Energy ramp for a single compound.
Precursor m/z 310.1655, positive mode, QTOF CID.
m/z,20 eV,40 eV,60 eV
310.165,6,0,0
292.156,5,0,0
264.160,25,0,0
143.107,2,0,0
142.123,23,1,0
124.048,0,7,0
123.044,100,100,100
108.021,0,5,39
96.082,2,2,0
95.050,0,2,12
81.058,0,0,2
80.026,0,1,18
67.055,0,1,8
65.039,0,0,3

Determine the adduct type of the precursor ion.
[M+H]+
What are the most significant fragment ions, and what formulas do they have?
264.160 C15H22NO3+, 142.123 C8H16NO+, 123.044 C7H7O2+, 108.021 C6H4O2+, 95.050 C6H7O+, 80.026 C5H4O+
Molecular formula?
C16H23NO5
In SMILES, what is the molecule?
CCOC1CC(NC(=O)c2ccoc2CC)(C(=O)O)C1(C)C
